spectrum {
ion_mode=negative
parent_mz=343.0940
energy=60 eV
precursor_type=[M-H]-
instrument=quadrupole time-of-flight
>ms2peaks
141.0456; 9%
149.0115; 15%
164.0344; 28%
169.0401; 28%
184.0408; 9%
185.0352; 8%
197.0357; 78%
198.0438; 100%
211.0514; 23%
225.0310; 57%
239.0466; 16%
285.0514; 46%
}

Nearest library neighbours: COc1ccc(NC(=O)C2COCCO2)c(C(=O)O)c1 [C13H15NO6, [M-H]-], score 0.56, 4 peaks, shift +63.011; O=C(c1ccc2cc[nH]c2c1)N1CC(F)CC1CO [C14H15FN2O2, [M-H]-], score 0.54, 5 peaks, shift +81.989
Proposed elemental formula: C17H16N2O6
Present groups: ester; methoxy; benzene ring; furan; pyrimidine
Resolved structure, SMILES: COC(=O)c1ccc(Cc2nc3cc(OC)c(OC)cc3c(=O)[nH]2)o1
